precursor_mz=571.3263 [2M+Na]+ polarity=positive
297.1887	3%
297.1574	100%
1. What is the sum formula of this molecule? C16H22N2O2
2. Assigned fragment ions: 297.1574 C16H22N2NaO2+
3. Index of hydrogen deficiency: 7
4. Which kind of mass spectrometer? Bruker timsTOF Pro 2
5. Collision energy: 40 eV
6. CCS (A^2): 242.4
